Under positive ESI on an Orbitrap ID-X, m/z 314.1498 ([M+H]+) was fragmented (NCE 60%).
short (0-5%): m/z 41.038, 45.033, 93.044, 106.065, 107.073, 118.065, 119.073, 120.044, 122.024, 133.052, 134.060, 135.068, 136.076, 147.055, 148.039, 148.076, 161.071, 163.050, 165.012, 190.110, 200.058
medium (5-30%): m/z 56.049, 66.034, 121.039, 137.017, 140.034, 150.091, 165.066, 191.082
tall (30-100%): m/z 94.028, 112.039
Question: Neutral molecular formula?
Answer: C17H19N3O3
Question: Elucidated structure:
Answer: COc1cccc(N2CCN(C(=O)c3cccc(=O)[nH]3)CC2)c1
